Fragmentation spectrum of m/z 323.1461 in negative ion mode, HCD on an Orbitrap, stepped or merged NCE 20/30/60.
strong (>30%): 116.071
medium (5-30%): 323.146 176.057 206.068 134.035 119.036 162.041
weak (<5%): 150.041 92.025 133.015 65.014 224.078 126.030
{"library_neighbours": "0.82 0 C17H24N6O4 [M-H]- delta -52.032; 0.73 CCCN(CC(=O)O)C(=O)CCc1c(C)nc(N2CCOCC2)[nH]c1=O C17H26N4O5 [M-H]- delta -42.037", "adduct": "[M-H]-", "formula": "C13H20N6O4", "precursor_ion": "C13H19N6O4-", "fragments": "206.068 C8H8N5O2-; 176.057 C7H6N5O-; 162.041 C6H4N5O-; 150.041 C5H4N5O-; 134.035 C6H4N3O-; 119.036 C5H3N4-; 116.071 C5H10NO2-", "class": "Amino acids, peptides, and analogues", "groups": "ester, primary amine, imidazole, pyrimidine", "name": "Valacyclovir", "smiles": "CC(C)C(N)C(=O)OCCOCn1cnc2c(=O)nc(N)[nH]c21"}
